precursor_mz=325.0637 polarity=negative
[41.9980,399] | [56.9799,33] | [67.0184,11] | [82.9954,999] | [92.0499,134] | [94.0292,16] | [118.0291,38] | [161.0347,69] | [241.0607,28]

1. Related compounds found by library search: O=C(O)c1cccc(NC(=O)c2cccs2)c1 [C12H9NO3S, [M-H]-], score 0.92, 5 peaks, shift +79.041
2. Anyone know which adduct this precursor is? [M-H]-
3. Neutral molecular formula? C17H14N2O3S
4. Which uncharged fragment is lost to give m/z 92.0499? C11H7NO3S
5. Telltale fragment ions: 41.9980 = cyanate
6. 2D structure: O=C(NCc1ccco1)c1cccc(NC(=O)c2cccs2)c1
7. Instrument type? Orbitrap ID-X
8. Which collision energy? 60% (normalized)
